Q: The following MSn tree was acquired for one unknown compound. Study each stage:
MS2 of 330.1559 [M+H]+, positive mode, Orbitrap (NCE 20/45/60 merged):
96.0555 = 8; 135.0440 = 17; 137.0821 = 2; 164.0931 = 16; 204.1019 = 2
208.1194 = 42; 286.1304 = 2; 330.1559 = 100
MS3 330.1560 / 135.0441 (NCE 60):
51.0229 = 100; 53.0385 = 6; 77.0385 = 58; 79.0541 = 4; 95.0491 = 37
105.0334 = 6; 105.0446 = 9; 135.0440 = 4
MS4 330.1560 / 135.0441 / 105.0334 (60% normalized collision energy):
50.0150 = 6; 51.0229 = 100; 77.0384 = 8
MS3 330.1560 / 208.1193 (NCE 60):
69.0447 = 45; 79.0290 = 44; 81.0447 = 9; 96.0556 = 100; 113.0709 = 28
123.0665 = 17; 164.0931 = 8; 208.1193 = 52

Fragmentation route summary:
C16H20N5O3+, minus C8H13N5O gives C8H7O2+, minus CH2O gives C7H5O+
C16H20N5O3+, minus C7H6O2 gives C9H14N5O+
Formula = C16H19N5O3
Smiles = n1c(N2CCOCC2)nc(N)c(Cc2ccc3c(c2)OCO3)c1N
